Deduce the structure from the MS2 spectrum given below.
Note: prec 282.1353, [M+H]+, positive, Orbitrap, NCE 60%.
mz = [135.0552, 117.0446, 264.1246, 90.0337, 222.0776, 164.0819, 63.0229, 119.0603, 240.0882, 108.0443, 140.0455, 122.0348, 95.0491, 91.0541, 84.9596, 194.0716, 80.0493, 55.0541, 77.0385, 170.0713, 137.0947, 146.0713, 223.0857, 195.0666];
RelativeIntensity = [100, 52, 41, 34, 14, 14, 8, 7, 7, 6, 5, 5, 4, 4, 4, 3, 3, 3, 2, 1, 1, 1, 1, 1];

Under [M+H]+, neutral M equals 282.1353 - 1.0073 = 281.1280 Da.
The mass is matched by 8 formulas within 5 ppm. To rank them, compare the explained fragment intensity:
C15H15N5O +1.3 ppm, 97%
C12H16FN5O2 -2.8 ppm, 78%
C13H20N3O2P -4.6 ppm, 78%
C15H15N5O is favoured by the fragmentation data (+1.3 ppm; RDBE 11).
Top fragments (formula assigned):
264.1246 C15H14N5+, loss of water (H2O)
240.0882 C12H10N5O+, loss of C3H6
222.0776 C12H8N5+, loss of C3H8O
164.0819 C8H10N3O+, loss of C7H6N2
135.0552 C7H7N2O+, loss of C8H9N3
122.0348 C5H4N3O+, loss of C10H12N2
119.0603 C7H7N2+, loss of C8H9N3O
117.0446 C7H5N2+, loss of C8H11N3O
90.0337 C6H4N+, loss of C9H12N4O
We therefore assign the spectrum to Cc1nc(C(=O)Nc2cc3n(n2)CCCC3)ccc1C#N, a compound of formula C15H15N5O.
